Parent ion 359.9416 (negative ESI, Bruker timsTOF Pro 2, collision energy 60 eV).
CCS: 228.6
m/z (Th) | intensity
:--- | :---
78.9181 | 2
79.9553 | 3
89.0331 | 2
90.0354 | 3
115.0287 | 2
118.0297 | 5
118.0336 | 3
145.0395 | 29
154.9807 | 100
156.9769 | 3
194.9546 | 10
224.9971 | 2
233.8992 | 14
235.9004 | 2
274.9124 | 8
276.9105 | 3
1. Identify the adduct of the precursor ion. [M-H]-
2. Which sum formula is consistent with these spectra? C9H8BrN5O4S
3. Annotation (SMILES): Cn1nnc(NS(=O)(=O)c2ccc(Br)c(C(=O)O)c2)n1
